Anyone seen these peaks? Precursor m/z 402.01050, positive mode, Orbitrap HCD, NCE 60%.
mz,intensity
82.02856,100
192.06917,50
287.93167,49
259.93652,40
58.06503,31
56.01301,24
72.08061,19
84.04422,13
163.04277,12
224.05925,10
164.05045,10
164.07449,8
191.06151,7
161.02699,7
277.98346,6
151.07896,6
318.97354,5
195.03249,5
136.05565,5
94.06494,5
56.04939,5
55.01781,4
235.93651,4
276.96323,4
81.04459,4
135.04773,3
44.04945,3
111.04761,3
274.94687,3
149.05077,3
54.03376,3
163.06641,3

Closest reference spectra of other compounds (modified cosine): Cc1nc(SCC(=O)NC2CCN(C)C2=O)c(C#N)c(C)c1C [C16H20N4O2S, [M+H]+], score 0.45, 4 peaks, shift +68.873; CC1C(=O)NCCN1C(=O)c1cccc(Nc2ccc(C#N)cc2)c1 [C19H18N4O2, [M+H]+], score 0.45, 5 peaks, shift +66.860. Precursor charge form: [M+H]+. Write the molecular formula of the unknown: C14H13FIN3O2. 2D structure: CNc1cc(=O)n(C2CC2)c(=O)n1-c1ccc(I)cc1F. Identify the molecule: 3-cyclopropyl-1-(2-fluoro-4-iodophenyl)-6-(methylamino)pyrimidine-2,4(1H,3H)-dione.
